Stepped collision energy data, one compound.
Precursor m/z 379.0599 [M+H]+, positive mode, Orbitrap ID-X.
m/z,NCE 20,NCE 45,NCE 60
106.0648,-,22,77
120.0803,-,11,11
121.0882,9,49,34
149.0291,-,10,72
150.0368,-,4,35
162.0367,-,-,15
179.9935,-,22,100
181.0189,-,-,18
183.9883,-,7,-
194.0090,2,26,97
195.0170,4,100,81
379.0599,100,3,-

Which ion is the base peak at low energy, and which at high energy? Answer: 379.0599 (C17H19N2O2S3+) and 179.9935 (C8H6NS2+), respectively.
Which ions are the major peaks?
195.0170 C9H9NS2+; 194.0090 C9H8NS2+; 179.9935 C8H6NS2+; 150.0368 C8H8NS+; 149.0291 C8H7NS+; 121.0882 C8H11N+; 120.0803 C8H10N+; 106.0648 C7H8N+
What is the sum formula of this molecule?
C17H18N2O2S3
Identify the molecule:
N-(2-ethylphenyl)-2-methyl-5-(4-methyl-1,3-thiazol-2-yl)thiophene-3-sulfonamide
What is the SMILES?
CCc1ccccc1NS(=O)(=O)c1cc(-c2nc(C)cs2)sc1C
